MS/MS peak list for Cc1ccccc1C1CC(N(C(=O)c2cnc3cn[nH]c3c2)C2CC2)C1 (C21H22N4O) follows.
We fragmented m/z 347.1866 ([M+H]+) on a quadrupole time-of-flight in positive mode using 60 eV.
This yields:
105.071:100 118.041:99 148.051:96 130.075:90 119.049:82 115.055:81 129.070:74 91.055:51 128.062:51 158.071:43 117.071:39 146.036:38 132.058:31 103.055:29 92.051:25
Ion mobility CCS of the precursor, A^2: 189.5
